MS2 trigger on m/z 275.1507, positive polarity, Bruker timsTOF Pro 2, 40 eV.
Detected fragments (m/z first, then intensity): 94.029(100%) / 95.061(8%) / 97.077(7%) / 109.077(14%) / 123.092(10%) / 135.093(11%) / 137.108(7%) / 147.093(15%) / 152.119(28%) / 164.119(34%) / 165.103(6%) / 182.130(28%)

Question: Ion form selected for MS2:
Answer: [M+H]+
Question: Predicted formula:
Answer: C14H18N4O2
Question: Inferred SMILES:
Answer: Cc1c(C2OCCC2NC(=O)c2cc[nH]c2)cnn1C
